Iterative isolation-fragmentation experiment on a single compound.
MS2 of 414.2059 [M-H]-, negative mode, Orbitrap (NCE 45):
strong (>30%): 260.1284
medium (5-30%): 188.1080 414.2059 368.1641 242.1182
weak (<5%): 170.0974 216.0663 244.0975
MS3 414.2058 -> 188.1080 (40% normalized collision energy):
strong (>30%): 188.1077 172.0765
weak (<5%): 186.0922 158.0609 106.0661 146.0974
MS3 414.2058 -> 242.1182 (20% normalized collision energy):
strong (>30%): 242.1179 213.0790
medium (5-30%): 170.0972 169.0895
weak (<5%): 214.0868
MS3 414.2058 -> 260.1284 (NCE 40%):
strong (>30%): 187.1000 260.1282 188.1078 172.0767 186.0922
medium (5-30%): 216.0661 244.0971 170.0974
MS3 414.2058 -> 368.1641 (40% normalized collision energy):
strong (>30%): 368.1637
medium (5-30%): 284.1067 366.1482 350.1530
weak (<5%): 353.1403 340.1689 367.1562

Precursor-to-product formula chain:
C27H28NO3- -(C15H14O2)-> C12H14NO-
C27H28NO3- -(C12H12O)-> C15H16NO2-
C27H28NO3- -(C12H10)-> C15H18NO3-
C27H28NO3- -(C2H6O)-> C25H22NO2-
Formula: C27H29NO3
Name: ITD-1
Smiles: CCOC(=O)C1=C(C)NC2=C(C(=O)CC(C)(C)C2)C1c1ccc(-c2ccccc2)cc1
